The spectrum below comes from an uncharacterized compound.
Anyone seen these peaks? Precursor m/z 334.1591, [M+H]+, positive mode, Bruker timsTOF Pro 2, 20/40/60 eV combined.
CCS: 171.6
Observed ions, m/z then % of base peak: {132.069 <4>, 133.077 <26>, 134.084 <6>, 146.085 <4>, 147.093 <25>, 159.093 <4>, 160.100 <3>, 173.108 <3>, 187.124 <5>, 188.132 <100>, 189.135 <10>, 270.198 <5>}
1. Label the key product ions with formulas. 188.132 C12H16N2+; 147.093 C9H11N2+; 133.077 C8H9N2+
2. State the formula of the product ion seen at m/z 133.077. C8H9N2+
3. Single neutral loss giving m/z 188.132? C5H8NO2S
4. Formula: C17H23N3O2S
5. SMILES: C1CC1CN1CCN(S(=O)(=O)CCCCC#N)c2ccccc21
